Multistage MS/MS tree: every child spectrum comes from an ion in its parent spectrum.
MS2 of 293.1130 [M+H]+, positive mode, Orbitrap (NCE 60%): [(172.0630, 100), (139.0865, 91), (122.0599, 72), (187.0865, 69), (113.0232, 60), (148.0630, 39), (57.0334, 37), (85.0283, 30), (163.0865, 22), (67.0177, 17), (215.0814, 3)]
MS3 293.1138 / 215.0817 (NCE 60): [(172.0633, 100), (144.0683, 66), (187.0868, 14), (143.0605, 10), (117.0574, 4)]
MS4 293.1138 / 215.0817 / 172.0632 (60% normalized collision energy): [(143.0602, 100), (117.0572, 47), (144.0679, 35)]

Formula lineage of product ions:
C14H17N2O5+, minus C2H6O3 gives C12H11N2O2+, minus C2H3O gives C10H8N2O+
{"formula": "C14H16N2O5", "smiles": "COc1ccc(NC(C)=O)c(NC(=O)C2CC2C(=O)O)c1"}
